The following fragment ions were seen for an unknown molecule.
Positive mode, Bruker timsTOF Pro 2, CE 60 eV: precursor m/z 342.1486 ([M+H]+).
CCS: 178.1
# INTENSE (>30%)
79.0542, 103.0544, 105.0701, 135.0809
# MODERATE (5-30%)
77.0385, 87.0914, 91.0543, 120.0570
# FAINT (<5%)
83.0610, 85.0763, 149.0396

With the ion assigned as [M+H]+, the free molecule has mass 342.1486 - 1.0073 = 341.1413.
Taking C15H23N3O4S from the 52 candidates at 10 ppm (+1.2 ppm error, RDBE 6).
Assign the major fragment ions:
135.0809 C9H11O+, loss of C6H13N3O3S
105.0701 C8H9+, loss of C7H15N3O4S
103.0544 C8H7+, loss of C7H17N3O4S
91.0543 C7H7+, loss of C8H17N3O4S; benzyl/tropylium
87.0914 C4H11N2+, loss of C11H13NO4S
79.0542 C6H7+, loss of C9H17N3O4S
77.0385 C6H5+, loss of C9H19N3O4S; phenyl
Fragment-to-structure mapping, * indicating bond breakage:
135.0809 *C(C)c1ccccc1OC
105.0701 *c1ccccc1C(*)C
103.0544 *c1ccccc1C(*)C
87.0914 *N1CCN(*)CC1
It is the C15H23N3O4S compound drawn as COc1ccccc1C(C)CC(=O)N1CCN(S(N)(=O)=O)CC1.
Configuration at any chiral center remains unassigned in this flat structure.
